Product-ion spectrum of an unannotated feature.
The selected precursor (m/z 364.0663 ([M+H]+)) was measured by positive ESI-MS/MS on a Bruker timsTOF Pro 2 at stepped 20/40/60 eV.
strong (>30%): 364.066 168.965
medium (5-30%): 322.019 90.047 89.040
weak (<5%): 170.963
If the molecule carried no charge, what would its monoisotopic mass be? 363.0582
Precursor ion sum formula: C16H19BrN3O2+
Which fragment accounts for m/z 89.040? C7H5+
What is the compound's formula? C16H18BrN3O2
Structure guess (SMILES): CCCn1nc(C(=O)N(C)Cc2ccccc2Br)ccc1=O
